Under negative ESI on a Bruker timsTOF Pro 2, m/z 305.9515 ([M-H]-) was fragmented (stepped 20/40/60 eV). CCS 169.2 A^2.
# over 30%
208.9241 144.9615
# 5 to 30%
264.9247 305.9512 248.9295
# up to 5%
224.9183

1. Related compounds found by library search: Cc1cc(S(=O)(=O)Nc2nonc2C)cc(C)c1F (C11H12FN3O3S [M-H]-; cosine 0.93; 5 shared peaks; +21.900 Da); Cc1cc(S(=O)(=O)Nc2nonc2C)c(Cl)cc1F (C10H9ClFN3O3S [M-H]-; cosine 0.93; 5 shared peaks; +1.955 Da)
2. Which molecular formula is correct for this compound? C9H7Cl2N3O3S
3. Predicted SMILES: Cc1nonc1NS(=O)(=O)c1cc(Cl)cc(Cl)c1
